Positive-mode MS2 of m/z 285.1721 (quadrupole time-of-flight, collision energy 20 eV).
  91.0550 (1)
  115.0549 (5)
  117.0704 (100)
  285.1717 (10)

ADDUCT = [M+H]+
NEUTRAL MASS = 284.1637
FORMULA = C16H20N4O
SMILES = c1cccc(C=CCN2CCC(O)(Cn3ccnn3)C2)c1
